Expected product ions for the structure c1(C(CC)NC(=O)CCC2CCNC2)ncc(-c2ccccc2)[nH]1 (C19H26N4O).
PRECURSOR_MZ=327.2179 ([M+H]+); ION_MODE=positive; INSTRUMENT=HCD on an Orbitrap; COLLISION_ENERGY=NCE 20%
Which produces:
strong (>30%): 185.1073 [C12H13N2+] 202.1338 [C12H16N3+] 327.2178 [C19H27N4O+]
medium (5-30%): 125.1072 [C7H13N2+] 126.0912 [C7H12NO+] 143.1179 [C7H15N2O+]
weak (<5%): 309.2074 [C19H25N4+]
